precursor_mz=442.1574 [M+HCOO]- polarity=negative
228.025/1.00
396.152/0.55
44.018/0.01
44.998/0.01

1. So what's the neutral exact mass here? 397.1589
2. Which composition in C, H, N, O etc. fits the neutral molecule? C17H21F6N3O
3. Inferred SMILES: CN(C)C1CCCCC1NC(=O)Nc1cc(C(F)(F)F)cc(C(F)(F)F)c1
4. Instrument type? Orbitrap ID-X
5. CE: stepped or merged NCE 15/20/60
